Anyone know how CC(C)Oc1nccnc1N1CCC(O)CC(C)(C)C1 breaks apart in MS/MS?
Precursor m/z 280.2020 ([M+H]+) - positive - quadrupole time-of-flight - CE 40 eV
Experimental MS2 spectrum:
67.054 8 C5H7+
69.045 6 C3H5N2+
81.070 6 C6H9+
94.041 4 C4H4N3+
97.040 20 C4H5N2O+
109.101 13 C8H13+
111.056 3
112.051 30
124.051 100 C5H6N3O+
138.067 47 C6H8N3O+
139.087 4 C7H11N2O+
149.072 2 C8H9N2O+
150.067 11 C7H8N3O+
164.083 4 C8H10N3O+
166.098 7 C8H12N3O+
178.098 3 C9H12N3O+
192.114 4 C10H14N3O+
220.145 18 C12H18N3O+
